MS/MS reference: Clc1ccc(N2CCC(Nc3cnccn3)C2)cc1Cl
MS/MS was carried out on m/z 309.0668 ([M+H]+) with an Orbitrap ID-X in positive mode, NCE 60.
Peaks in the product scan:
**above 30% of base peak** 69.044; 96.055; 120.055; 151.018; 171.971; 172.966; 173.987; 177.034
